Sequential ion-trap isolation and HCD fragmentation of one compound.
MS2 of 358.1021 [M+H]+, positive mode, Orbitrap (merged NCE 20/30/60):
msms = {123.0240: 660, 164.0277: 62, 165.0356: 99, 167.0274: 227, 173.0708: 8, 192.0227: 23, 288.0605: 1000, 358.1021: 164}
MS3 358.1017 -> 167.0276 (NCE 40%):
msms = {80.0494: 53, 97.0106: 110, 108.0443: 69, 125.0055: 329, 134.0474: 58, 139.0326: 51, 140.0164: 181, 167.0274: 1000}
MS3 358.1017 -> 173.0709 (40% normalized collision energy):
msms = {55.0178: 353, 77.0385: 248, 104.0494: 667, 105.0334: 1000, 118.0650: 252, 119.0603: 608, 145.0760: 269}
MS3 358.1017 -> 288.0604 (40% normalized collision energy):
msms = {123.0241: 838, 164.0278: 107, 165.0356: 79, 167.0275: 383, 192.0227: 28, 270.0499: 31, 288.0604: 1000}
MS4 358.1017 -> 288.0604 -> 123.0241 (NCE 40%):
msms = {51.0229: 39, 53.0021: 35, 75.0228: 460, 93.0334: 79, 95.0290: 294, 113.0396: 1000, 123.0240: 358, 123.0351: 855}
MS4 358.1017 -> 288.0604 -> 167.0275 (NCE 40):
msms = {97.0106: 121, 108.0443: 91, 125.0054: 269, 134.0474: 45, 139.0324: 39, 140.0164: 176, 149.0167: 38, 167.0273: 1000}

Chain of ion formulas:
C18H17FN3O2S+ -(C4H6O)-> C14H11FN3OS+ -(C7H7N3S)-> C7H4FO+
1. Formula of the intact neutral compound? C18H16FN3O2S
2. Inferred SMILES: CCCC(=O)Nc1nc2ccc(NC(=O)c3ccccc3F)cc2s1
